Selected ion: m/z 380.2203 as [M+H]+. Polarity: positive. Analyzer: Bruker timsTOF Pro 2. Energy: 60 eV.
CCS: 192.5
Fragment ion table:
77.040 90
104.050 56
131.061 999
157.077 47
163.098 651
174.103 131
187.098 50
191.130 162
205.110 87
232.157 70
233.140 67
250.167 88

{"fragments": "191.130 C10H15N4+, 174.103 C10H12N3+, 163.098 C8H11N4+, 131.061 C8H7N2+, 77.040 C6H5+", "formula": "C20H25N7O", "groups": "amide; secondary amine; benzene ring; pyrrolidine; pyrazole; pyrimidine", "smiles": "C1CC(NCc2cccc3cn[nH]c23)CN1c1nc(C(=O)NC)nc(C)c1C", "name": "4-[(3R)-3-{[(1H-indazol-7-yl)methyl]amino}pyrrolidin-1-yl]-N,5,6-trimethylpyrimidine-2-carboxamide"}
